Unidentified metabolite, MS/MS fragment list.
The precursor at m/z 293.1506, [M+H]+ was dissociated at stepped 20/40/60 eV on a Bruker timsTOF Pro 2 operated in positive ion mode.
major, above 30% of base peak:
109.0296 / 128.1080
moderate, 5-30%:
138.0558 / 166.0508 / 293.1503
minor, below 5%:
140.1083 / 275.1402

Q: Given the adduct [M+H]+, what is the neutral mass? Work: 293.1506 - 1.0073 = 292.1433 Da.
Candidates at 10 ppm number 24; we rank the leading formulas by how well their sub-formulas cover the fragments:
C8H20N8O2S +1.1 ppm, 100%
C15H20N2O4 +3.5 ppm, 100%
C9H21N6O3P +7.0 ppm, 92%
C8H17FN8O3 +8.8 ppm, 92%
Result: C15H20N2O4 (+3.5 ppm, RDBE 7). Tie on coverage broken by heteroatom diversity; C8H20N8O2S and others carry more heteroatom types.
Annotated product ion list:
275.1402 C15H19N2O3+, loss of water (H2O)
166.0508 C8H8NO3+, loss of C7H13NO
138.0558 C7H8NO2+, loss of C8H13NO2
128.1080 C7H14NO+, loss of C8H7NO3
109.0296 C6H5O2+, loss of C9H16N2O2
Substructure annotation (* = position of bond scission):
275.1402 *CCC1(CC*)CN(C(=O)CNC(=O)c2ccoc2C)C1
166.0508 *C(=O)CNC(=O)c1ccoc1C
138.0558 *CNC(=O)c1ccoc1C
128.1080 *N1CC2(CCOCC2)C1
Spectrum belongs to 2-methyl-N-(2-{7-oxa-2-azaspiro[3.5]nonan-2-yl}-2-oxoethyl)furan-3-carboxamide (C15H20N2O4); structure given as Cc1occc1C(=O)NCC(=O)N1CC2(CCOCC2)C1.
